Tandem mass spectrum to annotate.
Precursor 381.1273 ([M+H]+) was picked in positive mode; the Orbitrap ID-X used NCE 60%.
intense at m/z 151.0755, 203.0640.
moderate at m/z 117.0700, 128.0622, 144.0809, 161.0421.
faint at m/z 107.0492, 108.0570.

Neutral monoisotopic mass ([M+H]+): 381.1273 - 1.0073 = 380.1200 Da
Exam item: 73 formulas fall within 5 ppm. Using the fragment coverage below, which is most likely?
C15H19F3N2O6 +1.3 ppm, 100%
C21H20N2O3S +1.5 ppm, 100%
C13H16N8O6 +2.0 ppm, 100%
Fragment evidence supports C21H20N2O3S and C13H16N8O6 equally; accepted formula C21H20N2O3S at +1.5 ppm with RDBE 13.
Peak-by-peak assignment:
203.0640 C11H11N2S+, loss of C10H10O3
151.0755 C9H11O2+, loss of C12H10N2OS
117.0700 C9H9+, loss of C12H12N2O3S
Substructure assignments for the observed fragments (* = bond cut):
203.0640 *Nc1nc2c(s1)CCc1ccccc1-2
151.0755 *Cc1ccc(OC)c(OC)c1
With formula C21H20N2O3S, the structure that explains the spectrum is c12ccccc1-c1nc(NC(=O)Cc3ccc(OC)c(OC)c3)sc1CC2.
